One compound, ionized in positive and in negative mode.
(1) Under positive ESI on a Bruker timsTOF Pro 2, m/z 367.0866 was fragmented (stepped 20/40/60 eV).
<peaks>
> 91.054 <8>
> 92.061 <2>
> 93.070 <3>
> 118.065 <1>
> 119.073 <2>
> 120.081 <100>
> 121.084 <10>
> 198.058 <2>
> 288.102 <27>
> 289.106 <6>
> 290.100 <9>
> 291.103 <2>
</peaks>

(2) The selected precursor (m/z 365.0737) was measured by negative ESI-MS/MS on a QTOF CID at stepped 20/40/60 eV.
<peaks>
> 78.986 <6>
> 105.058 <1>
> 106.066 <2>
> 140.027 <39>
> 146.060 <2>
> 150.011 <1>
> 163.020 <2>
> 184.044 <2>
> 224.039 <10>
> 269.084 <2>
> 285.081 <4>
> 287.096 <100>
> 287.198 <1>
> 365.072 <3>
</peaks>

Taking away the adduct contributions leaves 366.0793 from 367.0866 as [M+H]+, 366.0810 from 365.0737 as [M-H]-.
Question: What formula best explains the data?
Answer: C17H19ClN2O3S
Question: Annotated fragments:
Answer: from the [M+H]+ precursor, 120.081 C8H10N+; 91.054 C7H7+
Question: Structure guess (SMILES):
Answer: Cc1ccc(N(CC(=O)Nc2ccc(Cl)cc2C)S(C)(=O)=O)cc1
